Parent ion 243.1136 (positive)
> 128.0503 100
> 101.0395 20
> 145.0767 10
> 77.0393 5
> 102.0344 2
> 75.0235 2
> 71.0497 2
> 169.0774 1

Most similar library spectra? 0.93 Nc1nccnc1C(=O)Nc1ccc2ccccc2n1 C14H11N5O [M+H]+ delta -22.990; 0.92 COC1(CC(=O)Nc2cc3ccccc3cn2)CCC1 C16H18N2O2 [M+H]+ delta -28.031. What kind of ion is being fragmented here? [M+H]+. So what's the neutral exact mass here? 242.1055. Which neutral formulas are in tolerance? C7H14N8S (+0.5 ppm), C11H15FN2O3 (-1.4 ppm), C14H14N2O2 (+3.3 ppm), C6H18N4O4S (+6.0 ppm), C6H19ClN6S (-7.1 ppm); 17 CHNOPSFCl formulas within 10 ppm. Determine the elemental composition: C14H14N2O2. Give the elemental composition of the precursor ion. C14H15N2O2+. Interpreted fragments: 145.0767 C9H9N2+; 128.0503 C9H6N+; 77.0393 C6H5+. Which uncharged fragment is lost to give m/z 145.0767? C5H6O2. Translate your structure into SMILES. O=C(Nc1ccc2ccccc2n1)C1CCCO1. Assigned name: N-(quinolin-2-yl)oxolane-2-carboxamide. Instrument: Bruker timsTOF Pro 2. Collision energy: 60 eV. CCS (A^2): 153.0.
